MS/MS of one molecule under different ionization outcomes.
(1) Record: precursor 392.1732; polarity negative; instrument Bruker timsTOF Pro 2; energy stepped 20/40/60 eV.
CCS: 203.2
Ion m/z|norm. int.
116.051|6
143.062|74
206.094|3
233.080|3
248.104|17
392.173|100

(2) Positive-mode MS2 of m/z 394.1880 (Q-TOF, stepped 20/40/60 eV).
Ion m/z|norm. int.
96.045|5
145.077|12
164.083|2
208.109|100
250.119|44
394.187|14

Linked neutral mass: 393.1805 from 392.1732 as [M-H]-, 393.1807 from 394.1880 as [M+H]+
1. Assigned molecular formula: C21H23N5O3
2. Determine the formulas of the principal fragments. from the [M-H]- precursor, 248.104 C12H14N3O3-, 143.062 C9H7N2-
3. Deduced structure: Cc1nc(N2CCOCC2)[nH]c(=O)c1CCC(=O)Nc1cnc2ccccc2c1
